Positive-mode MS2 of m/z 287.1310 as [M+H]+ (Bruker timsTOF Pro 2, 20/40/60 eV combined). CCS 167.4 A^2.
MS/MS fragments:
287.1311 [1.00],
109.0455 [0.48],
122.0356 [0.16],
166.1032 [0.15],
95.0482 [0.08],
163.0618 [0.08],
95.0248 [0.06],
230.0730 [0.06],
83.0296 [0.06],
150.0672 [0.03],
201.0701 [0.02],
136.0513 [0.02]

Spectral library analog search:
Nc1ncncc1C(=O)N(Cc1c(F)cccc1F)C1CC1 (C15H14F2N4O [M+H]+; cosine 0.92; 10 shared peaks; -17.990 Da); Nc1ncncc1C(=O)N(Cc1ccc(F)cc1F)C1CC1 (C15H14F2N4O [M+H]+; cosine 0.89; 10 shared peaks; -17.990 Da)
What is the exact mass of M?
286.1230
Possible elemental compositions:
C17H19ClN2 (+0.2 ppm), C15H15FN4O (+2.6 ppm), C8H23N4O3PS (+3.1 ppm), C13H20FN2O2P (-3.2 ppm), C11H24Cl2N2O2 (+7.8 ppm); 31 CHNOPSFCl formulas within 10 ppm
Molecular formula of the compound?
C15H15FN4O
Characteristic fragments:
109.0455 = fluorobenzyl
Q: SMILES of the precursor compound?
Nc1ncncc1C(=O)N(Cc1cccc(F)c1)C1CC1
